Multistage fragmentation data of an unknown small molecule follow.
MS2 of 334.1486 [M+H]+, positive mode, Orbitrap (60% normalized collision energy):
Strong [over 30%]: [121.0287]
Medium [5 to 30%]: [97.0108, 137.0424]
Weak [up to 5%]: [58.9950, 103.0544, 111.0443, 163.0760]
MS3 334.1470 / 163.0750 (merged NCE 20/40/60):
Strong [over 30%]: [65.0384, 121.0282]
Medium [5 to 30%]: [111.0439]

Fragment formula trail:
C18H24NO3S+, minus C8H13NOS gives C10H11O2+
Proposed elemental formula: C18H23NO3S
In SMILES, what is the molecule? CC(C)Oc1ccc(C(=O)NCC(C)(O)Cc2ccsc2)cc1
